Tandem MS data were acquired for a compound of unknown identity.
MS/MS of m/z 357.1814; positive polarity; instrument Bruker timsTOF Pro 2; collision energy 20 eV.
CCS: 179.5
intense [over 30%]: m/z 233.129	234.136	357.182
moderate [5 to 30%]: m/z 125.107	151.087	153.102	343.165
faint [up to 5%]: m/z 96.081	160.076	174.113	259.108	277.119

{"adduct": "[M+H]+", "neutral_mass": "356.1736", "precursor_ion": "C20H25N2O4+", "fragments": "343.165 C19H23N2O4+, 234.136 C13H18N2O2+, 233.129 C13H17N2O2+, 160.076 C10H10NO+, 153.102 C8H13N2O+, 151.087 C8H11N2O+, 125.107 C7H13N2+, 96.081 C6H10N+", "formula": "C20H24N2O4", "rdbe": "10", "groups": "amide; methoxy; tertiary amine; benzene ring; pyrrolidine; furan", "smiles": "c1ccc(OC)c(OCc2ccc(C(=O)N3CC4CCN(C)C4C3)o2)c1"}
